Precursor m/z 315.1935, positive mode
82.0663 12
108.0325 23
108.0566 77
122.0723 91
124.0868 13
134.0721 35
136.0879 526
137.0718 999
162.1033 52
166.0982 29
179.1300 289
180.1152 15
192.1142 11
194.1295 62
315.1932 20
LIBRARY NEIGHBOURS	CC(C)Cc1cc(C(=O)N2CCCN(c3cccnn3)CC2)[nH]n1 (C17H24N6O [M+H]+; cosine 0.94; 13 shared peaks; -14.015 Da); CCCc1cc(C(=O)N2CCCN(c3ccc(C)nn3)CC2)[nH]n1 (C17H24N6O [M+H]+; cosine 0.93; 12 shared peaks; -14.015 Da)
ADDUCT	[M+H]+
FORMULA	C16H22N6O
PRECURSOR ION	C16H23N6O+
SMILES	CCCc1cc(C(=O)N2CCCN(c3cccnn3)CC2)[nH]n1
INSTRUMENT	Bruker timsTOF Pro 2
COLLISION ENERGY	40 eV
CCS	173.2
